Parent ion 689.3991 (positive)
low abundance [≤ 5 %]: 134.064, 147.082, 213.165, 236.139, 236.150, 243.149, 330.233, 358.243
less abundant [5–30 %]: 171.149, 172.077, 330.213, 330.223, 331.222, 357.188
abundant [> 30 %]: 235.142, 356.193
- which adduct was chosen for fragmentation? [2M+Na]+
- Monoisotopic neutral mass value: 333.2052
- Which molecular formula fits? C18H27N3O3
- Best-matching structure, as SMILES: Cc1cc(C)c(C(=O)N2CCC(CC3OCCC3C(N)=O)CC2)[nH]1
- Instrument: Bruker timsTOF Pro 2
- CE: 60 eV
- CCS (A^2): 253.7
